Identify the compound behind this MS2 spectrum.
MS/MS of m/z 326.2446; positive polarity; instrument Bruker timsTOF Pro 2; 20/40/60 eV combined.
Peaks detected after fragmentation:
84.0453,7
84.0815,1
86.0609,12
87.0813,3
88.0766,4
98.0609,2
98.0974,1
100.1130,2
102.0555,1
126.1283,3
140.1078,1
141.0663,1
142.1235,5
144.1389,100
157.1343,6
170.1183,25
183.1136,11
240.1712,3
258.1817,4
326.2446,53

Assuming [M+H]+, subtracting the adduct gives 326.2446 - 1.0073 = 325.2373 Da for the neutral.
13 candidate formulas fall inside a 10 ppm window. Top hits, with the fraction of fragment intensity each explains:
C17H31N3O3 +2.4 ppm, 85%
C11H32N7O2P +5.6 ppm, 64%
C10H28FN9O2 +7.1 ppm, 62%
Most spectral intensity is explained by C17H31N3O3; it sits at +2.4 ppm with RDBE 4.
Main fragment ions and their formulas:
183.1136 C9H15N2O2+, loss of C8H17NO
170.1183 C9H16NO2+, loss of C8H16N2O
157.1343 C8H17N2O+, loss of C9H15NO2
144.1389 C8H18NO+, loss of C9H14N2O2
142.1235 C8H16NO+, loss of C9H16N2O2
86.0609 C4H8NO+, loss of C13H24N2O2
84.0453 C4H6NO+, loss of C13H26N2O2
ID: CCCN1CC(CNC(=O)N2CCCOC(C(C)C)C2)CC1=O  FORMULA: C17H31N3O3
